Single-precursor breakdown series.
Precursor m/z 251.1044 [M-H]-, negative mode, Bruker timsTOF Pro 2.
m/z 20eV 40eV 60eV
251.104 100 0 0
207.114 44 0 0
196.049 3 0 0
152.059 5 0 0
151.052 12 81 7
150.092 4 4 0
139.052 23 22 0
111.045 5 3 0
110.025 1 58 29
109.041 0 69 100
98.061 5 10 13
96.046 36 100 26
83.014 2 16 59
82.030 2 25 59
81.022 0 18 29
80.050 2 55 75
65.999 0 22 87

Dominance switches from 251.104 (C12H15N2O4-) to 109.041 (C5H5N2O-) across the collision energy range.
1. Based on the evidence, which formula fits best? C12H16N2O4
2. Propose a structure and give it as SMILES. C=C(C)CC(NC(=O)c1c(C)noc1C)C(=O)O
